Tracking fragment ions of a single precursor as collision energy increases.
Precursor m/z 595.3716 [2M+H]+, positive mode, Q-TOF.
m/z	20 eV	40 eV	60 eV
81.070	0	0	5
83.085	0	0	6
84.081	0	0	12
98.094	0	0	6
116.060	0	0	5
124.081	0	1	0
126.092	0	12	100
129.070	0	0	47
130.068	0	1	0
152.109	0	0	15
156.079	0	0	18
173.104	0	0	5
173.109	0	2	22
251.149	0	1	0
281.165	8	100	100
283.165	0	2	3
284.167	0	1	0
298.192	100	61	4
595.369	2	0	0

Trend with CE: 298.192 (C18H24N3O+) dominant early, 126.092 (C7H12NO+) dominant late.
Question: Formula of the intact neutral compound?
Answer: C18H23N3O
Question: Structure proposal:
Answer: CC1(C)NC(=O)CCC1NC1CC(C#N)(c2ccccc2)C1
